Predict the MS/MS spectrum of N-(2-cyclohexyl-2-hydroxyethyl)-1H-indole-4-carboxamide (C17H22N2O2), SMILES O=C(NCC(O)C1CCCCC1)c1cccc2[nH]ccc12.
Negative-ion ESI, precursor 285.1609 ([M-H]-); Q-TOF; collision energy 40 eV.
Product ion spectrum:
{x=285.163; ab=0.44 | x=283.145; ab=0.05 | x=267.151; ab=0.10 | x=265.133; ab=0.02 | x=173.073; ab=0.41 | x=171.057; ab=0.03 | x=159.056; ab=0.12 | x=155.062; ab=0.19 | x=141.046; ab=0.11 | x=116.051; ab=1.00 | x=115.043; ab=0.14}
